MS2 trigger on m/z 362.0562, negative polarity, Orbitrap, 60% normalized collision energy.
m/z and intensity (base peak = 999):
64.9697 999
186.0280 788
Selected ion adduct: [M+Cl]-. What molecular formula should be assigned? C11H16F3N3O3S. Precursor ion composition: C11H16ClF3N3O3S-. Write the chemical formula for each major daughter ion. 64.9697 HO2S-. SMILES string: CCNS(=O)(=O)c1ccc(C(F)(F)F)nc1NCCOC.
